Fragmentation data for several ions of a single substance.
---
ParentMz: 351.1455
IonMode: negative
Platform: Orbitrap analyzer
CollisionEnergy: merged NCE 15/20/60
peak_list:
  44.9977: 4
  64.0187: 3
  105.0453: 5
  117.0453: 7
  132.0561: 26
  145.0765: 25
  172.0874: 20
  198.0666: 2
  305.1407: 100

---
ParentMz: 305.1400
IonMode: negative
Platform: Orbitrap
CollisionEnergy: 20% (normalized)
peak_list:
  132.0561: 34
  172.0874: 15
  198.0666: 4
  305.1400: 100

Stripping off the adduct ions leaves 306.1473 from 351.1455 as [M+HCOO]-, 306.1473 from 305.1400 as [M-H]-.
Molecular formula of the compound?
C18H18N4O
MS2 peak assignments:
from the [M+HCOO]- precursor, 305.1407 C18H17N4O-; 172.0874 C10H10N3-; 145.0765 C9H9N2-; 132.0561 C7H6N3-; 117.0453 C7H5N2-
Please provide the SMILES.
Cc1cc(NC2CCC(=O)NC2c2ccccc2)ncc1C#N
Proposed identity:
rac-4-methyl-6-{[(2R,3S)-6-oxo-2-phenylpiperidin-3-yl]amino}pyridine-3-carbonitrile
